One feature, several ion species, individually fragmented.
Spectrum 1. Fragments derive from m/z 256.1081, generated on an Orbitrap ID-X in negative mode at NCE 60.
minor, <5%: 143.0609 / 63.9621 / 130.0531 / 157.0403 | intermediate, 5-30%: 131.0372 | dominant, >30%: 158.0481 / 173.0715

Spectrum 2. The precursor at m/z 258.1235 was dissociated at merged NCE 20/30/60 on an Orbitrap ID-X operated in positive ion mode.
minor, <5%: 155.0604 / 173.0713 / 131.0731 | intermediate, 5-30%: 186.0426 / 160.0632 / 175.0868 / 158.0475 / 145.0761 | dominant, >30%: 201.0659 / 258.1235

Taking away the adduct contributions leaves 257.1154 from 256.1081 as [M-H]-, 257.1162 from 258.1235 as [M+H]+.
What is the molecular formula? C14H15N3O2. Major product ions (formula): from the [M+H]+ precursor, 201.0659 C11H9N2O2+; 186.0426 C10H6N2O2+; 175.0868 C10H11N2O+; 160.0632 C9H8N2O+; 158.0475 C9H6N2O+. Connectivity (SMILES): Cn1c(=O)ccc2ccc(NC(=O)NC3CC3)cc21.
